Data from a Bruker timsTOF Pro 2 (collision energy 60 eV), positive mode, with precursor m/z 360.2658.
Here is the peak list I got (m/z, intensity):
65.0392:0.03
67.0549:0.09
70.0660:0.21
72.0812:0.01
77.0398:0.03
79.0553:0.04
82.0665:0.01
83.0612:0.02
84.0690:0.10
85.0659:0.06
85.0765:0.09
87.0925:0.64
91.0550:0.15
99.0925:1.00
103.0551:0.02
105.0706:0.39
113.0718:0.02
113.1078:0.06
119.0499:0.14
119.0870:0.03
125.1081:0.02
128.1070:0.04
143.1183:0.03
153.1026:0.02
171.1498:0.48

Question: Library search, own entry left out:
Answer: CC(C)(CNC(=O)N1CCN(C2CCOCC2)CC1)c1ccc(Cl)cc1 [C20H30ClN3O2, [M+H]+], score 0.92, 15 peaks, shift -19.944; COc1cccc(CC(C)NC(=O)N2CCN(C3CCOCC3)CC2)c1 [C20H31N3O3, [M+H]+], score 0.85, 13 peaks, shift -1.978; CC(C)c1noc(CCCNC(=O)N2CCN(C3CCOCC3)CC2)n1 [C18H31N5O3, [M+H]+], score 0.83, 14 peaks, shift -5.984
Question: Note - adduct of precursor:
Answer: [M+H]+
Question: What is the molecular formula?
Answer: C21H33N3O2
Question: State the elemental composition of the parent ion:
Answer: C21H34N3O2+
Question: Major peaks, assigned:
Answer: 171.1498 C9H19N2O+; 105.0706 C8H9+; 99.0925 C5H11N2+; 87.0925 C4H11N2+; 70.0660 C4H8N+
Question: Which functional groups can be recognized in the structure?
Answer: tertiary amine, urea, benzene ring, piperazine
Question: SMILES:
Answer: Cc1ccccc1C(C)(C)CNC(=O)N1CCN(C2CCOCC2)CC1
